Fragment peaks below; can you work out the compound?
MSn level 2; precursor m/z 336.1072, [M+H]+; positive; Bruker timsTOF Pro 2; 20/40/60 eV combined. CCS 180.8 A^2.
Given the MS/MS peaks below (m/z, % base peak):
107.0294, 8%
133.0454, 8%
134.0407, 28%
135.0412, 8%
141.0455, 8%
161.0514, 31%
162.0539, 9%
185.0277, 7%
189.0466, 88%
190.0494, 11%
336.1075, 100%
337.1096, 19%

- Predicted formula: C15H12F3N5O
- Which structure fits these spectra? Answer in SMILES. O=C(Nc1cnn(CC(F)F)c1)c1ccc(-n2cccn2)c(F)c1
